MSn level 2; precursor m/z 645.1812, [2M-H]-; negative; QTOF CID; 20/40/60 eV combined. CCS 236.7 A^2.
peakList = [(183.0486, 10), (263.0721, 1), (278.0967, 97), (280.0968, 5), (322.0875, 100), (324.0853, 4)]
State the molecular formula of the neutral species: C14H17N3O4S. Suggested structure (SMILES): CC(C)c1cccc(S(=O)(=O)Nc2cnn(C)c2C(=O)O)c1.
